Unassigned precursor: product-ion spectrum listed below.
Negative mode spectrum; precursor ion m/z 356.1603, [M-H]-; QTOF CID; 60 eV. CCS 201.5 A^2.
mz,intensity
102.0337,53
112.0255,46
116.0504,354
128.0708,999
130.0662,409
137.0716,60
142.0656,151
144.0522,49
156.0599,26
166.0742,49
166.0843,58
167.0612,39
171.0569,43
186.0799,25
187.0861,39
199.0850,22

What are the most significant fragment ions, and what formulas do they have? 130.0662 C9H8N-; 128.0708 C6H10NO2-; 116.0504 C8H6N-. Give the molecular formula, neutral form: C19H23N3O4. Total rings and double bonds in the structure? 10. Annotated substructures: carboxylic acid, amide, benzene ring, indole, piperidine. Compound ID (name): 1-{2-[N-methyl-1-(1-methyl-1H-indol-2-yl)formamido]acetyl}piperidine-4-carboxylic acid. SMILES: CN(CC(=O)N1CCC(C(=O)O)CC1)C(=O)c1cc2ccccc2n1C.
